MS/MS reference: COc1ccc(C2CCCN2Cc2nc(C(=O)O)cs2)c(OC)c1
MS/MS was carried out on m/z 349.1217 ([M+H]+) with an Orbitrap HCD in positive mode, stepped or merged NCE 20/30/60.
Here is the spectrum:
Ion m/z   rel_int   Ion
-----------------------------
55.054    2         C4H7+
82.065    16        C5H8N+
91.054    4         C7H7+
111.985   2         C4H2NOS+
121.065   19        C8H9O+
129.996   4         C4H4NO2S+
137.060   4         C8H9O2+
139.075   5         C8H11O2+
141.996   6         C5H4NO2S+
151.075   35        C9H11O2+
160.006   3
160.088   6         C11H12O+
161.060   4         C10H9O2+
176.083   5         C11H12O2+
191.107   20        C12H15O2+
211.054   100       C9H11N2O2S+
220.133   29        C13H18NO2+
349.121   3         C17H21N2O4S+
